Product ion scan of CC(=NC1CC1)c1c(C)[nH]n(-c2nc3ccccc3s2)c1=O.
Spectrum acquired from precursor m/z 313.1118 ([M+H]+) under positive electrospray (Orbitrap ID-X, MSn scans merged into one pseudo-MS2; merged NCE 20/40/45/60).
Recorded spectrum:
strong (>30%): 256.054 [C13H10N3OS+] 313.112 [C16H17N4OS+]
medium (5-30%): 187.032 201.048 134.006 [C7H4NS+] 228.059 149.017 161.017
